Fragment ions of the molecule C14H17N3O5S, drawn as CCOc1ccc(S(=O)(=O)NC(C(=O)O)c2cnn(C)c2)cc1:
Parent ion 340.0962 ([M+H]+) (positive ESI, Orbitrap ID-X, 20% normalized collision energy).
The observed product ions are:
139.0501:100 110.0711:17 340.0959:16 83.0602:9 185.0267:8 111.0789:5 96.0555:4 111.0551:3 94.0524:2
